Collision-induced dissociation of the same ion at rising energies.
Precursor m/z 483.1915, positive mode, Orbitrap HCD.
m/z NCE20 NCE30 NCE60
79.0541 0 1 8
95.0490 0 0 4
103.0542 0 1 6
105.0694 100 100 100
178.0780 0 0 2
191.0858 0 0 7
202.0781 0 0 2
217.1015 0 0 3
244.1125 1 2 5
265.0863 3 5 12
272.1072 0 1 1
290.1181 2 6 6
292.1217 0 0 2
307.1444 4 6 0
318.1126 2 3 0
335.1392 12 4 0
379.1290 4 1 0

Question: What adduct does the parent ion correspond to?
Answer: [M+H]+
Question: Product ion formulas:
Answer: 335.1392 C20H19N2O3+, 105.0694 C8H9+
Question: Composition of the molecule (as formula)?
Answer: C29H26N2O5
Question: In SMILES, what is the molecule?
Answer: C(C)(OC(=O)Nc1c(C)noc1-c1ccc(-c2ccc(C3(C(=O)O)CC3)cc2)cc1)c1ccccc1
